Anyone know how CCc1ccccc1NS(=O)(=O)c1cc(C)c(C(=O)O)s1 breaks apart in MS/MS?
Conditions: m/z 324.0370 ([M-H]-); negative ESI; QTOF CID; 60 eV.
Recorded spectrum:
80.980/999 120.083/507 70.996/394 97.011/153 63.962/125 142.066/88 129.059/65 201.062/65
CCS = 170.2
